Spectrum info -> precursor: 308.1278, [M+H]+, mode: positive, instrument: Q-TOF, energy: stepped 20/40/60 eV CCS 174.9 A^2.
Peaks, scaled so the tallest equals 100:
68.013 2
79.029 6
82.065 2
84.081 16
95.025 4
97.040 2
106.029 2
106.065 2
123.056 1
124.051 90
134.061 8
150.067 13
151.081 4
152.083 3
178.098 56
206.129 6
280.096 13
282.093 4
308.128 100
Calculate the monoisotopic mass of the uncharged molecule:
307.1200
Peak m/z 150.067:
C7H8N3O+
What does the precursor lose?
C2H4 (ethylene) to 280.096
Formula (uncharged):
C14H18ClN5O
What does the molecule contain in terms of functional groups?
aniline nitrogen, piperidine, pyrazole, pyrimidine, aryl chloride
Proposed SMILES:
CCOc1cc(N2CCC(n3cc(Cl)cn3)CC2)ncn1
